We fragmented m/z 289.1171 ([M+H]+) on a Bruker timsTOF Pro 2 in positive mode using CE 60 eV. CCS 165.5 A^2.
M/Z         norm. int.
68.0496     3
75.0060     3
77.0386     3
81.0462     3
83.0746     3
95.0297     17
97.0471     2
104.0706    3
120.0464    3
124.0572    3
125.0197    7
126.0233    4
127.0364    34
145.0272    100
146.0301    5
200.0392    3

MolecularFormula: C13H15F3N2O2. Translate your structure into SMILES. NC1CCN(C(=O)COc2cccc(C(F)(F)F)c2)C1.
